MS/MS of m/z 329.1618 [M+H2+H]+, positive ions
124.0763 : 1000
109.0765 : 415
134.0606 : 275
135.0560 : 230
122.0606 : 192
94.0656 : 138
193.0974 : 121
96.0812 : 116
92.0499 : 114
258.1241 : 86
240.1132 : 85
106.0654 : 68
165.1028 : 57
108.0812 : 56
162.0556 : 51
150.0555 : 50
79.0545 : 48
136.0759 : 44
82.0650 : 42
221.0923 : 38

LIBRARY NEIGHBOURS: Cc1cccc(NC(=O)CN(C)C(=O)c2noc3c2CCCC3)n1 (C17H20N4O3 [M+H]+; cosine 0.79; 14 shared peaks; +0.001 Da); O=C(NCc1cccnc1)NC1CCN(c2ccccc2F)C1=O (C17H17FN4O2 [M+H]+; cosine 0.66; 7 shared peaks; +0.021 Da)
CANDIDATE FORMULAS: C14H27FO3S2 (+0.9 ppm), C16H23ClN2O3 (-2.6 ppm), C13H22F3N2O2P (+5.4 ppm), C14H28ClO4P (-7.7 ppm), C17H21ClF2N2 (+8.4 ppm); 44 CHNOPSFCl formulas within 10 ppm
FORMULA: C16H23ClN2O3
RDBE: 6
SMILES: COc1ccc(CCNC(=O)N2CCCC(CO)C2)c(Cl)c1
INSTRUMENT: Bruker timsTOF Pro 2
COLLISION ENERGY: 40 eV
CCS: 181.4
